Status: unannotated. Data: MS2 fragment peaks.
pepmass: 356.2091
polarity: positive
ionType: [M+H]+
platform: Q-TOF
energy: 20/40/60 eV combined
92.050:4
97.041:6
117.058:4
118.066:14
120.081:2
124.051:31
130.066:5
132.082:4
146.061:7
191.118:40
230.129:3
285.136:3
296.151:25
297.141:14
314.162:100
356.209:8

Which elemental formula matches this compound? C19H25N5O2
Candidate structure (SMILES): CCN1C(=O)CC(CNc2nccnc2OC(C)C)C1c1cccnc1
